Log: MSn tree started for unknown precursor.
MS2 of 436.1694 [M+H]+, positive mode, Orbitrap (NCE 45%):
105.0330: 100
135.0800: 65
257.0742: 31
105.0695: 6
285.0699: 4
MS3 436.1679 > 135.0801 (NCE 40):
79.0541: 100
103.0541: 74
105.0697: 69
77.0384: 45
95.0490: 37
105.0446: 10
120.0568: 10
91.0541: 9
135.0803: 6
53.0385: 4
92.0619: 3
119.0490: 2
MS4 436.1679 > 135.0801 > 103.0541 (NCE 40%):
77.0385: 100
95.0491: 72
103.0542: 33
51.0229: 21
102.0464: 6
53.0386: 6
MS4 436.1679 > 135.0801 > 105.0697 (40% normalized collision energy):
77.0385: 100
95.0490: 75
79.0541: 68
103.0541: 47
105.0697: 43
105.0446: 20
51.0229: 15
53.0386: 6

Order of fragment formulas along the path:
C24H26N3O3S+ -(C15H15N3O2S)-> C9H11O+ -(CH4O)-> C8H7+
C24H26N3O3S+ -(C15H15N3O2S)-> C9H11O+ -(CH2O)-> C8H9+
1. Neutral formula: C24H25N3O3S
2. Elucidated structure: COc1ccccc1CCNC(=O)C1CCCc2sc(NC(=O)c3ccccc3)nc21
